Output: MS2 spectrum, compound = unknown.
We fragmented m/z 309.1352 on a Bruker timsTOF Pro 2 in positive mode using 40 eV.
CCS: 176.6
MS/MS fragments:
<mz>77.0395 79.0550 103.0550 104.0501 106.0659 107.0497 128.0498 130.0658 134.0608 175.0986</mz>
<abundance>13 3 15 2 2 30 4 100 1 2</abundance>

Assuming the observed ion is [M+H]+, M is 309.1352 - 1.0073 = 308.1279 Da.
formula_candidates=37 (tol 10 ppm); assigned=C17H16N4O2; error=+1.9 ppm; rdbe=12
Assign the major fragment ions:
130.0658 C9H8N+, loss of C8H9N3O2
128.0498 C9H6N+, loss of C8H11N3O2
107.0497 C7H7O+, loss of C10H10N4O
103.0550 C8H7+, loss of C9H10N4O2
77.0395 C6H5+, loss of C11H12N4O2; phenyl
Compound: 2-(2-hydroxyphenyl)-N-[(1-phenyl-1H-1,2,3-triazol-4-yl)methyl]acetamide. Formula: C17H16N4O2. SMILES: O=C(Cc1ccccc1O)NCc1cn(-c2ccccc2)nn1.
